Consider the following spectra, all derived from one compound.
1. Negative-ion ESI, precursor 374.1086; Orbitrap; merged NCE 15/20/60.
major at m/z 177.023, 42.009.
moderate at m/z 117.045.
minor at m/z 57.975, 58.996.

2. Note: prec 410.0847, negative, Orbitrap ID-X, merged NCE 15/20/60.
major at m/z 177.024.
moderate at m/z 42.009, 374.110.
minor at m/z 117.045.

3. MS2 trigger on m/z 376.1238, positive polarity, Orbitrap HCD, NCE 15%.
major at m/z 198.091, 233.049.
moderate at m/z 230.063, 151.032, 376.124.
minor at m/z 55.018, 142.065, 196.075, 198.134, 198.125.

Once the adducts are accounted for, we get 375.1159 from 374.1086 as [M-H]-, 375.1153 from 410.0847 as [M+Cl]-, 375.1165 from 376.1238 as [M+H]+.
Formula: C20H17N5OS
Smiles: O=C(CCSc1nnnn1-c1ccccc1)Nc1cccc2ccccc12
